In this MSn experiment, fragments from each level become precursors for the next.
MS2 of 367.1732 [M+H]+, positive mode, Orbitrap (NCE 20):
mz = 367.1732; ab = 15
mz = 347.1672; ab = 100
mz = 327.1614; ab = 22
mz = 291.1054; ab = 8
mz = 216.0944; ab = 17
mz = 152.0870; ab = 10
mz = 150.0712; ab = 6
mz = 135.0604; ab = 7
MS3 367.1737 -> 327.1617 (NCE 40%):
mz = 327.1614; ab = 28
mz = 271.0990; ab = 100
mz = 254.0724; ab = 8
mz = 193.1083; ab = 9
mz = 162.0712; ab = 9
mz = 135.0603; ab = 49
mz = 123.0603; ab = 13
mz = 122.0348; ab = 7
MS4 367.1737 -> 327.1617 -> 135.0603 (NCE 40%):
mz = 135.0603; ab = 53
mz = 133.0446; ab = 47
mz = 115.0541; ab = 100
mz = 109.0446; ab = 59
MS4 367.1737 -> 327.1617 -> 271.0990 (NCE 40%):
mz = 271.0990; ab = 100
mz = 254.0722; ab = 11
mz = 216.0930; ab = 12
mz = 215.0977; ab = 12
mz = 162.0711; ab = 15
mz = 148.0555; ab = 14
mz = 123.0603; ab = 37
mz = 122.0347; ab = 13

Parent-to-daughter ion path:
C18H22F3N4O+ -(F2H2)-> C18H20FN4O+ -(C9H12N4O)-> C9H8F+
C18H22F3N4O+ -(F2H2)-> C18H20FN4O+ -(C4H8)-> C14H12FN4O+
1. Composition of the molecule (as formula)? C18H21F3N4O
2. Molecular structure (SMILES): c1nn(CC(C)C)c(C(F)F)c1NC(=O)N1CCc2cc(F)ccc2C1
